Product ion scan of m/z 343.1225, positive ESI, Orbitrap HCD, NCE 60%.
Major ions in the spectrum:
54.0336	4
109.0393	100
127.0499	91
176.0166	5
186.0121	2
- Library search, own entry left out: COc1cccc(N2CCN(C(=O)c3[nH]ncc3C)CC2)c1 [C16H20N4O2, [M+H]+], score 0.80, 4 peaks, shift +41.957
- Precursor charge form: [M+H]+
- What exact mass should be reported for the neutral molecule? 342.1150
- What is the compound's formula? C17H18N4O2S
- Exercise: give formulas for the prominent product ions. 176.0166 C9H6NOS+; 109.0393 C5H5N2O+
- SMILES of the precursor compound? CCCOc1ccc(-c2csc(NC(=O)c3ccn(C)n3)n2)cc1
